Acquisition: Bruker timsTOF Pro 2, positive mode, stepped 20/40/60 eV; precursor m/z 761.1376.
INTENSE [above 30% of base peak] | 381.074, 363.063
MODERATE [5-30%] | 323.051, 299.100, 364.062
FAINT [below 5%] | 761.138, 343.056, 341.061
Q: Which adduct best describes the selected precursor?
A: [2M+H]+
Q: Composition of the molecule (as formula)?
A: C14H15F3N2O5S
Q: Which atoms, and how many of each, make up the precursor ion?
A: C28H31F6N4O10S2+
Q: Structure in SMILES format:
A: C1CC(=O)NC1(C)CNS(=O)(=O)c1ccc(C(=O)O)c(C(F)(F)F)c1
